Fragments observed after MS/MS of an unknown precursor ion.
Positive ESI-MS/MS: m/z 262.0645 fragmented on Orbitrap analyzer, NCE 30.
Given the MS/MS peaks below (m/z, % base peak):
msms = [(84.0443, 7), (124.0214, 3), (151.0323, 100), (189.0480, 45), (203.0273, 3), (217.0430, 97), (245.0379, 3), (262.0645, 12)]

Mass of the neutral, [M+H]+ basis: 262.0645 - 1.0073 = 261.0572 Da
Note: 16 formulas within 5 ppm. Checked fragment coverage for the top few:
C12H11N3O2S +0.1 ppm, 100%
C6H10F3N3O5 -0.1 ppm, 60%
C11H13ClFNO3 +1.6 ppm, 99%
C7H14F2NO5P -2.1 ppm, 42%
C9H12FN3O3S -4.3 ppm, 43%
Best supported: C12H11N3O2S, mass error +0.1 ppm, RDBE 9.
Here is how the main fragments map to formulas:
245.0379 C12H9N2O2S+, loss of ammonia (H3N)
217.0430 C11H9N2OS+, loss of formamide (or NH3 + CO) (CH3NO)
189.0480 C10H9N2S+, loss of C2H3NO2
151.0323 C7H7N2S+, loss of C5H5NO2
84.0443 C4H6NO+, loss of C8H6N2OS
Possible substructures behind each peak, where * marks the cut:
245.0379 *C(=O)CCC(Nc1nc2ccccc2s1)C(*)=O
189.0480 *CCC(*)Nc1nc2ccccc2s1
151.0323 *Nc1nc2ccccc2s1
Confirmed: O=C1CCC(Nc2nc3ccccc3s2)C(=O)N1 (C12H11N3O2S).
